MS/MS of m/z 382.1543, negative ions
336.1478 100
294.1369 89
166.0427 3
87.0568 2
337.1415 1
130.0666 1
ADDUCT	[M+HCOO]-
NEUTRAL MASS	337.1557
FORMULA	C17H24ClN3O2
FRAGMENTS	336.1478 C17H23ClN3O2-; 294.1369 C15H21ClN3O-; 166.0427 C9H9ClN-
SMILES	CC(=O)N(C)CC(=O)NC1CCN(Cc2ccc(Cl)cc2)CC1
INSTRUMENT	Bruker timsTOF Pro 2
COLLISION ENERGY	20/40/60 eV combined
CCS	198.8
